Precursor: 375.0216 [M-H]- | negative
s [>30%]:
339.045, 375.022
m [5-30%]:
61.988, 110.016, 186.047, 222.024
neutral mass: 376.0294
candidate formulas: C10H12F4N4O3S2 (+0.5 ppm), C11H12ClF3N2O7 (+1.0 ppm), C17H11Cl2FN4O (-1.4 ppm); 103 CHNOPSFCl formulas within 5 ppm
formula: C17H11Cl2FN4O
fragments: 339.045 C17H9ClFN4O-, 222.024 C10H6ClFN3-, 186.047 C10H5FN3-, 110.016 C4HFN3-
rdbe: 13
smiles: O=C(Nc1ccccc1Cl)c1ccc(Nc2nc(Cl)ncc2F)cc1
instrument: Orbitrap ID-X, MSn scans merged into one pseudo-MS2
collision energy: NCE 20/40/45/60 merged
